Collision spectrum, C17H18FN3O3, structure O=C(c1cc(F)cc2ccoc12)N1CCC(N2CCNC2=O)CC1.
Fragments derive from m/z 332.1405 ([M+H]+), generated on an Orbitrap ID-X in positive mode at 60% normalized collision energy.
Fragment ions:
107.029	109
125.039	34
135.024	121
163.019	999
